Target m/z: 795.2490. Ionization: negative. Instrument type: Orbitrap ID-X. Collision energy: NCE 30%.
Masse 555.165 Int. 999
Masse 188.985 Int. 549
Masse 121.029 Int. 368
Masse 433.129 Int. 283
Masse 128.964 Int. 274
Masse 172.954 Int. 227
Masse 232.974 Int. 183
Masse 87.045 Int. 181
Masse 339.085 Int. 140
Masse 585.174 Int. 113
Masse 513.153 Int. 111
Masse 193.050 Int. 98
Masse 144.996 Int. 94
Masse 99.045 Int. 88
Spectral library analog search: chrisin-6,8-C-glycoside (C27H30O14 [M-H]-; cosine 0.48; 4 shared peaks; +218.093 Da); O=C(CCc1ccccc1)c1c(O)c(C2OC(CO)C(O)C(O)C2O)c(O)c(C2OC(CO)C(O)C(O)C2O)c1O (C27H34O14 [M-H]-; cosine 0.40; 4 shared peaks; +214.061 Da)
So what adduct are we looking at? [M-H]-
Candidate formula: C40H44O17
Which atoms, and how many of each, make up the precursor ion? C40H43O17-
Best-matching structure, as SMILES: OCC1OC(c2c(O)cc(C3C(c4ccc(O)cc4)OC(c4ccc(O)cc4)C3c3cc(O)c(C4OC(CO)C(O)C(O)C4O)c(O)c3)cc2O)C(O)C(O)C1O
Record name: challenge-187
